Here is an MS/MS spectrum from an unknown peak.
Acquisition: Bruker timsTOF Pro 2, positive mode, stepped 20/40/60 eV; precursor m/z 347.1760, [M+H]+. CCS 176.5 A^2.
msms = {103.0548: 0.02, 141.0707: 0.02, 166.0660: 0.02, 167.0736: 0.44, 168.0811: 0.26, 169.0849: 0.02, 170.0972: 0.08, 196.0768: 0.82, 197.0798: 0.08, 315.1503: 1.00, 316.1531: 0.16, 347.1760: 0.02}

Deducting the [M+H]+ adduct from the precursor gives 347.1760 - 1.0073 = 346.1687 Da.
Against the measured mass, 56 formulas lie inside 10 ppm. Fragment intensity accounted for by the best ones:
C9H21F3N8O3 -0.4 ppm, 79%
C13H24FN6O2P +1.4 ppm, 82%
C22H22N2O2 +1.7 ppm, 91%
C12H20F2N8O2 +2.9 ppm, 90%
C15H19FN8O +6.2 ppm, 91%
Parsimony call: C22H22N2O2 (+1.7 ppm, RDBE 13) beats C15H19FN8O, which covers the fragments equally but needs more heteroatom kinds.
Fragment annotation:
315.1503 C21H19N2O+, loss of methanol (CH4O)
196.0768 C13H10NO+, loss of C9H13NO
170.0972 C12H12N+, loss of C10H11NO2
168.0811 C12H10N+, loss of C10H13NO2
167.0736 C12H9N+, loss of C10H14NO2
These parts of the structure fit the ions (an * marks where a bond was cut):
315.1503 *C(C)c1cccc(NC(=O)c2cccc(-c3ccccn3)c2C)c1
196.0768 *C(=O)c1cccc(-c2ccccn2)c1C
170.0972 *c1cccc(-c2ccccn2)c1C
168.0811 *c1cccc(-c2ccccn2)c1C
Answer: C22H22N2O2, c1(-c2ccccn2)cccc(C(=O)Nc2cccc(C(C)OC)c2)c1C
